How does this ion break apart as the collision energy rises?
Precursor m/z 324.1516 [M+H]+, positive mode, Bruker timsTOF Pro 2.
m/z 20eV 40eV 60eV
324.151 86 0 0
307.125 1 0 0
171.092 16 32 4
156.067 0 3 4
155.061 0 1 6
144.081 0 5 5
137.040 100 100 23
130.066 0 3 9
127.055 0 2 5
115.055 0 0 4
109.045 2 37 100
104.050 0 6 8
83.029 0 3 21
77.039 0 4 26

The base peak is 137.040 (C8H6FO+) when the collision energy is low and 109.045 (C7H6F+) when it is high.
1. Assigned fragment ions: 137.040 C8H6FO+; 109.045 C7H6F+; 77.039 C6H5+
2. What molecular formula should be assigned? C19H18FN3O
3. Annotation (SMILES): Cc1ccc(C(=O)NCCc2cnn(-c3ccccc3)c2)cc1F
